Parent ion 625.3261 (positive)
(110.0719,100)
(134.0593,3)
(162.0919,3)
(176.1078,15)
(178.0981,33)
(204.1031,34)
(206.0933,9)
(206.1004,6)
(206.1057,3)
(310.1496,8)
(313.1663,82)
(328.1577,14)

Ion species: [2M+H]+. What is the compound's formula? C17H20N4O2. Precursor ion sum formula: C34H41N8O4+. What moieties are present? amide, lactam, benzene ring, pyrazole. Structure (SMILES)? Cc1ccccc1NC(=O)C1CCC(=O)N(c2cnn(C)c2)C1. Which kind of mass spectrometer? Bruker timsTOF Pro 2. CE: 60 eV. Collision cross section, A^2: 236.1.
